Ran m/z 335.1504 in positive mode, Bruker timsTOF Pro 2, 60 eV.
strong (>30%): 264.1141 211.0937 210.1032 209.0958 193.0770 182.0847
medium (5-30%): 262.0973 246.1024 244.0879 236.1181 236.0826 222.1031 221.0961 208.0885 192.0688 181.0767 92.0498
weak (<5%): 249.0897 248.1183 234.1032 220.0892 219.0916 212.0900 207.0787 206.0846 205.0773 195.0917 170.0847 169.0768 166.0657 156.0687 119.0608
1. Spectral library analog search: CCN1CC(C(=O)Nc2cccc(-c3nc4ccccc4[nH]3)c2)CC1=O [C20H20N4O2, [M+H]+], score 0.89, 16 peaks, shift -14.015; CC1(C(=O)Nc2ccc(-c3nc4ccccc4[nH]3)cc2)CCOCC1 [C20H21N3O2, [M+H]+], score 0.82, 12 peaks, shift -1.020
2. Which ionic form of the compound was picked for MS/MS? [M+H]+
3. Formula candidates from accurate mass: C19H18N4O2 (+0.4 ppm), C9H24FN4O6P (+4.1 ppm), C14H18F4N4O (+4.3 ppm), C12H23N4O5P (+7.5 ppm), C11H25ClF2N4OS (+7.7 ppm); 57 CHNOPSFCl formulas within 10 ppm
4. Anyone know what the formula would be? C19H18N4O2
5. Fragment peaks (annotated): 264.1141 C16H14N3O+; 222.1031 C14H12N3+; 210.1032 C13H12N3+; 193.0770 C13H9N2+; 92.0498 C6H6N+
6. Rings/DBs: 13
7. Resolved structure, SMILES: CC(=O)N1CC(C(=O)Nc2cccc(-c3nc4ccccc4[nH]3)c2)C1
